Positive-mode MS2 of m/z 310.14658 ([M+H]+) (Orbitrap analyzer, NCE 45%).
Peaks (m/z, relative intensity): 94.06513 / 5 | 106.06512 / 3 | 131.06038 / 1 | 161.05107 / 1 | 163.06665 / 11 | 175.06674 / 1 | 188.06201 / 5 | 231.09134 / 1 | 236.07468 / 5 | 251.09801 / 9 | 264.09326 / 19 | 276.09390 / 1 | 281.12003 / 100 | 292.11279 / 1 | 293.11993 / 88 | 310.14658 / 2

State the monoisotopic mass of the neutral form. 309.1390. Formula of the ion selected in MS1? C17H17FN5+. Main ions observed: 293.11993 C17H14FN4+, 281.12003 C16H14FN4+, 264.09326 C16H11FN3+, 188.06201 C10H7FN3+, 94.06513 C6H8N+. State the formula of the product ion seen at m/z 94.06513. C6H8N+. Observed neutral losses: H3N (ammonia) to 293.11993. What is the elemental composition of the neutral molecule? C17H16FN5. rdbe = 12. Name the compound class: Benzene and substituted derivatives / Phenylmethylamines. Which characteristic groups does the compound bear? primary amine, aniline nitrogen, benzene ring, pyrimidine, aryl fluoride. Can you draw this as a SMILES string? NCc1ccc(Nc2ncc(F)c(Nc3ccccc3)n2)cc1.
